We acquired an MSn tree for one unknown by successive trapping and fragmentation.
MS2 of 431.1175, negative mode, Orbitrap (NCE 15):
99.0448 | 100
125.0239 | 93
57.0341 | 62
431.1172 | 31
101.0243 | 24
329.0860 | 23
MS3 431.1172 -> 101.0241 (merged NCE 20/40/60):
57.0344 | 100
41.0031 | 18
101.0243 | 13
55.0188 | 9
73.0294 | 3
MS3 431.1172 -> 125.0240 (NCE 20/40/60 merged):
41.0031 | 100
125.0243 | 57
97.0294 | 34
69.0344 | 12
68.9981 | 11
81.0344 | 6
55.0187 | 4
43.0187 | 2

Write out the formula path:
C18H23O12- -(C14H18O9)-> C4H5O3-
C18H23O12- -(C12H18O9)-> C6H5O3-
What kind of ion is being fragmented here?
[M-H]-
Q: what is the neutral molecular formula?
C18H24O12
Translate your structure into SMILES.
Cc1occc(=O)c1OC1OC(COC(=O)CC(C)(O)CC(=O)O)C(O)C(O)C1O
Best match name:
Licoagroside B
Typical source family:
Fabaceae
